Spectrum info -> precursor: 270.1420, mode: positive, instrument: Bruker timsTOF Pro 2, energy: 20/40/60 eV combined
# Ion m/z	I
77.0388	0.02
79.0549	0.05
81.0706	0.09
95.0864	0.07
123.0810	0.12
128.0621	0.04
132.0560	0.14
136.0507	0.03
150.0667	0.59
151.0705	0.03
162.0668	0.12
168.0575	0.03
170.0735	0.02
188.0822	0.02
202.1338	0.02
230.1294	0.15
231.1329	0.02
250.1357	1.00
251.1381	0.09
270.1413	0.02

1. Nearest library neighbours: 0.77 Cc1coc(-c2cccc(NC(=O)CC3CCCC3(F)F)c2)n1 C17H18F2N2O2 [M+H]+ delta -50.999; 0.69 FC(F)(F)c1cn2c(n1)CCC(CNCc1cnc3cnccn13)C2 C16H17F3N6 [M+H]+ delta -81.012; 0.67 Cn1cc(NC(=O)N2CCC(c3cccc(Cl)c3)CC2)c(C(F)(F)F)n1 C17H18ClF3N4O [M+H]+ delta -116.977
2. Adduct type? [M+H]+
3. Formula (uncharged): C13H17F2N3O
4. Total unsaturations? 6
5. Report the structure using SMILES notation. Cc1[nH]nc(C(F)F)c1NC(=O)C1C2CCCCC21
